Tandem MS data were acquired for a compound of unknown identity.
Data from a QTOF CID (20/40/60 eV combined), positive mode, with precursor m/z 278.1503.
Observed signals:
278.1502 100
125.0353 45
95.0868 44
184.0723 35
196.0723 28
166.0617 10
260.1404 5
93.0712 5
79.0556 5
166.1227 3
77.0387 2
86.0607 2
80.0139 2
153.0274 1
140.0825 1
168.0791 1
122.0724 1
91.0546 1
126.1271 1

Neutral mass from [M+H]+: 278.1503 - 1.0073 = 277.1430 Da.
A 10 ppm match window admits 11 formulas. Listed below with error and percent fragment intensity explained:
C14H19N3O3 +1.4 ppm, 99%
C9H20ClN7O +4.5 ppm, 97%
C12H24NO4P -4.6 ppm, 96%
C14H19N3O3 (+1.4 ppm, RDBE 7) gives the best fit to the product ions.
With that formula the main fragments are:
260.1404 C14H18N3O2+, loss of water (H2O)
196.0723 C8H10N3O3+, loss of C6H10
184.0723 C7H10N3O3+, loss of C7H10
166.0617 C7H8N3O2+, loss of C7H12O
125.0353 C5H5N2O2+, loss of C9H15NO
95.0868 C7H11+, loss of C7H9N3O3
93.0712 C7H9+, loss of C7H11N3O3
79.0556 C6H7+, loss of C8H13N3O3
Fragment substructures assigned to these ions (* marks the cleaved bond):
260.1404 *C(=O)c1cnn(CC(=O)N(C)CC2CC=CCC2)c1
196.0723 *CN(C)C(=O)Cn1cc(C(=O)O)cn1
184.0723 *N(C)C(=O)Cn1cc(C(=O)O)cn1
166.0617 *C(=O)c1cnn(CC(=O)N(*)C)c1
So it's CN(CC1CC=CCC1)C(=O)Cn1cc(C(=O)O)cn1, which fits C14H19N3O3.
Be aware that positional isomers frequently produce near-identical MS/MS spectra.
